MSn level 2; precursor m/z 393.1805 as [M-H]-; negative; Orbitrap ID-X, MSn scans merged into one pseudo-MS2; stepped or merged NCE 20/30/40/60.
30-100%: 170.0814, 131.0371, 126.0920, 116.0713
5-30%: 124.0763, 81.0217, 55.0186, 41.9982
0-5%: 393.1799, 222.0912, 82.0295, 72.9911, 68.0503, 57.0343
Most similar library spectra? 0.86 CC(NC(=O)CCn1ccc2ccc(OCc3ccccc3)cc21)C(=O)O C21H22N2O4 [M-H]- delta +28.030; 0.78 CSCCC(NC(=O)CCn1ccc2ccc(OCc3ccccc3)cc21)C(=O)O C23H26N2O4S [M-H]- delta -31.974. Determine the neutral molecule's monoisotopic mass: 394.1893. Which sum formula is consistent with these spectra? C23H26N2O4. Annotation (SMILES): CC(C)C(NC(=O)CCn1ccc2cc(OCc3ccccc3)ccc21)C(=O)O.
